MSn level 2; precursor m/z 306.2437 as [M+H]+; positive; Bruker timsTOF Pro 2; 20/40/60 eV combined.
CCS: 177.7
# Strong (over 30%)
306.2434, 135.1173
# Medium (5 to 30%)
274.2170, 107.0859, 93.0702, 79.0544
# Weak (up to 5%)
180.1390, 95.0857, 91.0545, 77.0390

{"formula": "C19H31NO2", "name": "N-{[1-(2-methoxyethyl)cyclobutyl]methyl}adamantane-1-carboxamide", "smiles": "COCCC1(CNC(=O)C23CC4CC(CC(C4)C2)C3)CCC1"}
